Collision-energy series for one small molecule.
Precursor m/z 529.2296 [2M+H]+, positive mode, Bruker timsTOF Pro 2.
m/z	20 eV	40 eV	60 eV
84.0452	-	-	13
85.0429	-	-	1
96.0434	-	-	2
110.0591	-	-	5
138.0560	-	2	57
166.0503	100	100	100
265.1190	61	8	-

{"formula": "C13H16N2O4", "smiles": "C1(NC(=O)Cn2c(C)cc(O)cc2=O)C2COCC21"}
